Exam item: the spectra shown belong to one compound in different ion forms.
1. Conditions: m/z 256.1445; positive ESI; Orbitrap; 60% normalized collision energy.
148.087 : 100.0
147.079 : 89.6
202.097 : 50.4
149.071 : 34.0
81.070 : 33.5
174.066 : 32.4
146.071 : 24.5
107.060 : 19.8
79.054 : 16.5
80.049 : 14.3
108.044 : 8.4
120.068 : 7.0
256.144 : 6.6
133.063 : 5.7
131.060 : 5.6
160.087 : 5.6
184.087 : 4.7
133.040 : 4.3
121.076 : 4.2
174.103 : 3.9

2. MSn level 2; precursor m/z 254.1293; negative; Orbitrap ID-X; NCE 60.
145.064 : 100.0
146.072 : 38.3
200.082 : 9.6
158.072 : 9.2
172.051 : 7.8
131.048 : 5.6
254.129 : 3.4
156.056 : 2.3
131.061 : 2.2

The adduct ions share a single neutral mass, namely 255.1372 from 256.1445 as [M+H]+; 255.1366 from 254.1293 as [M-H]-.
1. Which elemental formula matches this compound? C15H17N3O
2. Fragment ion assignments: from the [M+H]+ precursor, 202.097 C11H12N3O+, 174.066 C9H8N3O+, 148.087 C8H10N3+, 147.079 C8H9N3+, 81.070 C6H9+
3. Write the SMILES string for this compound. Cc1nc2ccc(NC(=O)C3CC4CC4C3)cc2[nH]1
